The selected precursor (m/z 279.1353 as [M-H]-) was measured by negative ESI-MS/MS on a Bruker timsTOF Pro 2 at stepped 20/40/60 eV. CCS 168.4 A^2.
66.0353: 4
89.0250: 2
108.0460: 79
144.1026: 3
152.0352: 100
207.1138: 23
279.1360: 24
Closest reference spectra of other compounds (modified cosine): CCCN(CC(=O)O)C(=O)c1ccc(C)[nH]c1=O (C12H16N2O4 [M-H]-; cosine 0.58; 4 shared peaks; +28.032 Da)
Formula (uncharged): C14H20N2O4
Suggested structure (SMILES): Cc1ccc(C(=O)OC(C)C(=O)NC(C)(C)C)c(=O)[nH]1
